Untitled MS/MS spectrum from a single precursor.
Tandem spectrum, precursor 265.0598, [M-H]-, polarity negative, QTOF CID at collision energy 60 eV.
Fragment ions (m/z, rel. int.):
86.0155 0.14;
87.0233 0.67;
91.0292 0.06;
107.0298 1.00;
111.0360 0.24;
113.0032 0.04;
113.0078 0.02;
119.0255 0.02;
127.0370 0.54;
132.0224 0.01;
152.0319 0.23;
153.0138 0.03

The [M-H]- assignment implies a neutral mass of 265.0598 + 1.0073 = 266.0671 Da.
Taking C13H9F3N2O from the 33 candidates at 10 ppm (+1.4 ppm error, RDBE 9).
Main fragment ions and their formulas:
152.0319 C8H4F2N-, loss of C5H4FNO
127.0370 C7H5F2-, loss of C6H3FN2O
111.0360 C5H4FN2-, loss of C8H4F2O
107.0298 C7H4F-, loss of C6H4F2N2O
91.0292 C5H3N2-, loss of C8H5F3O
87.0233 C7H3-, loss of C6H5F3N2O
86.0155 C7H2-, loss of C6H6F3N2O
Explained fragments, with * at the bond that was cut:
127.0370 *Cc1ccc(F)c(F)c1
111.0360 *Nc1ccncc1F
91.0292 *Nc1ccncc1*
Annotated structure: 2-(3,4-difluorophenyl)-N-(3-fluoropyridin-4-yl)acetamide (C13H9F3N2O), O=C(Cc1ccc(F)c(F)c1)Nc1ccncc1F
